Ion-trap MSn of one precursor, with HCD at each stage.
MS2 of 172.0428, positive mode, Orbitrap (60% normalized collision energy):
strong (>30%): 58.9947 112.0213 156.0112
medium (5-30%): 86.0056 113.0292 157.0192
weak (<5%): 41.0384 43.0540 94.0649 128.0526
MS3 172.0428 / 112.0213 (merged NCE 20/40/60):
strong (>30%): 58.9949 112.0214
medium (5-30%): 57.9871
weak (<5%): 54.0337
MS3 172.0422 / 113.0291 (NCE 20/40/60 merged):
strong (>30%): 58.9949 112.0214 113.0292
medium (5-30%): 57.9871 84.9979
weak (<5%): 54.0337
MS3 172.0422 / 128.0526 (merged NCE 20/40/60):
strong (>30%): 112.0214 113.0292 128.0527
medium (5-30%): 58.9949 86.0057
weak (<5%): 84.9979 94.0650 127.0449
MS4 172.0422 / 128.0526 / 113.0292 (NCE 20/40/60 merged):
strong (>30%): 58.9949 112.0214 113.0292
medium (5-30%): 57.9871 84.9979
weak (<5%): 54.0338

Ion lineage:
C7H10NO2S+, minus C2H4O2 gives C5H6NS+
C7H10NO2S+, minus C2H3O2 gives C5H7NS+
C7H10NO2S+, minus CO2 gives C6H10NS+, minus CH3 gives C5H7NS+
How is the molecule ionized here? [M+H]+
Deduce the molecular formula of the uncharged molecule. C7H9NO2S
What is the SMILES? CC(C)c1ncc(C(=O)O)s1
